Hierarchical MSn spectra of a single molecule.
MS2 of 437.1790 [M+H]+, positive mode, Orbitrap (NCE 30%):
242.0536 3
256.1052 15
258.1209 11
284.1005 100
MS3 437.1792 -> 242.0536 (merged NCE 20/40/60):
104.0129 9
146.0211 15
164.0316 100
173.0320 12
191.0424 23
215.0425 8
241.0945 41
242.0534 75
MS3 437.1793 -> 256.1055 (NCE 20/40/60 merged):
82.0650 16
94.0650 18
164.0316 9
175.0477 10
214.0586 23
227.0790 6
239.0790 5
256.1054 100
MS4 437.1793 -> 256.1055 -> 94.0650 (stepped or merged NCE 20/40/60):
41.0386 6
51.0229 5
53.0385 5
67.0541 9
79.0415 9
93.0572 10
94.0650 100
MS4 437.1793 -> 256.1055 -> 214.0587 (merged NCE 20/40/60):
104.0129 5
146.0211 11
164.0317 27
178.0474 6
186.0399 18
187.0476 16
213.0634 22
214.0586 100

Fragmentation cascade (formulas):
C21H24F3N4O3+ -(C9H11NO3)-> C12H13F3N3+ -(C6H5F3N2)-> C6H8N+
C21H24F3N4O3+ -(C9H11NO3)-> C12H13F3N3+ -(C3H6)-> C9H7F3N3+
Q: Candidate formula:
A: C21H23F3N4O3
Q: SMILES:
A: COc1cccc(NC(=O)N2CCC3CN(c4ccc(C(F)(F)F)cn4)CC32)c1OC
Q: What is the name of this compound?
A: N-(2,3-dimethoxyphenyl)-5-[5-(trifluoromethyl)pyridin-2-yl]-octahydropyrrolo[3,4-b]pyrrole-1-carboxamide
